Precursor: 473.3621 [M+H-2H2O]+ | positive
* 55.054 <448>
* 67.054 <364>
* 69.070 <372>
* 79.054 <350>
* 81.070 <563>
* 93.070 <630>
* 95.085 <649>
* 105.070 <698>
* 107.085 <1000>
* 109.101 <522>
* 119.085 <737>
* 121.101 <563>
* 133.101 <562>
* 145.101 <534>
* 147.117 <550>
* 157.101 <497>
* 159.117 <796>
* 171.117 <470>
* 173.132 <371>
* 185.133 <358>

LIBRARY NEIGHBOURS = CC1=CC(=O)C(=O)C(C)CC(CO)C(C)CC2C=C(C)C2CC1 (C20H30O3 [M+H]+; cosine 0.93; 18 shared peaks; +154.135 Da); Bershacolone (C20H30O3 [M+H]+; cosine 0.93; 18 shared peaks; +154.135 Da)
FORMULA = C30H52O6
FRAGMENTS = 159.117 C12H15+; 119.085 C9H11+; 107.085 C8H11+; 105.070 C8H9+; 95.085 C7H11+
CLASS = Prenol lipids / Triterpenoids
NP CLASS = Terpenoids / Triterpenoids / Lanostane, Tirucallane and Euphane triterpenoids
SMILES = C(CC(CO)C1CCC2(C)C3=C(CC(O)C12C)C1(C)CC(O)C(O)C(C)(C)C1CC3)C(O)C(C)(C)O
NAME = Fasciculol C
INSTRUMENT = Orbitrap ID-X
COLLISION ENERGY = NCE 60%
